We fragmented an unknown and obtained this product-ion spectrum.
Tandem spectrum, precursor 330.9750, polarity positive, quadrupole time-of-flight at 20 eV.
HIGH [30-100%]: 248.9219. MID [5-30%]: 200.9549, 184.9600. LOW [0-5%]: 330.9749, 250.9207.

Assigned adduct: [M+H]+. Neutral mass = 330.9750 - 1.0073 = 329.9677 Da.
Elemental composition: C11H11BrN2O3S, +1.1 ppm, RDBE 7.
Major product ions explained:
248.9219 C7H6BrO3S+, loss of C4H6N2
184.9600 C7H6BrO+, loss of C4H6N2O2S
Here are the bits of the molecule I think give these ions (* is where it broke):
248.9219 *S(=O)(=O)c1ccc(Br)cc1OC
184.9600 *c1ccc(Br)cc1OC
Structure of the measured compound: 1-(4-bromo-2-methoxybenzenesulfonyl)-3-methyl-1H-pyrazole, C11H11BrN2O3S, c1(OC)cc(Br)ccc1S(=O)(=O)n1ccc(C)n1.
